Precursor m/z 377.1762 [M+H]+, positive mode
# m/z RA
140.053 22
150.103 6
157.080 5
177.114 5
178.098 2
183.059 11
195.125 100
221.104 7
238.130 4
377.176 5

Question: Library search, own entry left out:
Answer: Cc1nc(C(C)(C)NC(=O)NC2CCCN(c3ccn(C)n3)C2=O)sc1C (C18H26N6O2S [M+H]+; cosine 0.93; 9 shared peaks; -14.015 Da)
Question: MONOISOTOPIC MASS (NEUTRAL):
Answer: 376.1681
Question: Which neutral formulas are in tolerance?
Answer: C25H20N4 (+0.3 ppm), C17H24N6O2S (+2.1 ppm), C9H20F4N10O2 (-4.7 ppm), C10H24F3N8O2P (-6.0 ppm); 91 CHNOPSFCl formulas within 10 ppm
Question: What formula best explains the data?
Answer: C17H24N6O2S
Question: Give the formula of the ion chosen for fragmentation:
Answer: C17H25N6O2S+
Question: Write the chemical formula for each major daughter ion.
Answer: 195.125 C9H15N4O+, 183.059 C8H11N2OS+, 140.053 C7H10NS+
Question: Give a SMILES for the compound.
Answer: Cc1csc(C(C)(C)NC(=O)NC2CCCN(c3ccn(C)n3)C2=O)n1
Question: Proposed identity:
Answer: 3-[2-(4-methyl-1,3-thiazol-2-yl)propan-2-yl]-1-[1-(1-methyl-1H-pyrazol-3-yl)-2-oxopiperidin-3-yl]urea
Question: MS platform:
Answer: Bruker timsTOF Pro 2
Question: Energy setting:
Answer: 20 eV
Question: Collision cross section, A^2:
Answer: 189.9
